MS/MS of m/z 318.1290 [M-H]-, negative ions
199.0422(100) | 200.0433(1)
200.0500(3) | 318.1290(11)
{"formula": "C16H21N3O2S", "smiles": "O=c1[nH]nc(SCCCc2ccccc2)n1CC1CCCO1", "instrument": "Bruker timsTOF Pro 2", "collision_energy": "20 eV", "ccs": "179.4"}
